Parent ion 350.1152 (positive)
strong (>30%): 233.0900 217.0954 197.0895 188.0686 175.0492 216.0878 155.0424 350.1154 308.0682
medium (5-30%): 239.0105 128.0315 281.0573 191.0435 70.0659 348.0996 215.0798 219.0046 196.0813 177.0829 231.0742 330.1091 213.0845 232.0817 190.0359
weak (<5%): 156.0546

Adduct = [M+H]+
Candidate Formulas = C14H18F3N3O2S (+2.1 ppm), C12H15N9O2S (+2.8 ppm), C15H21ClFNO5 (-3.7 ppm), C12H20F4NO4P (+3.8 ppm); 89 CHNOPSFCl formulas within 10 ppm
Formula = C14H18F3N3O2S
Diagnostic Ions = 70.0659 = pyrrolinium (proline/pyrrolidine immonium)
Smiles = n1cc(S(=O)(=O)N2CCCC2)cc(C(F)(F)F)c1N1CCCC1
Instrument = Bruker timsTOF Pro 2
Collision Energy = 40 eV
Ccs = 177.0
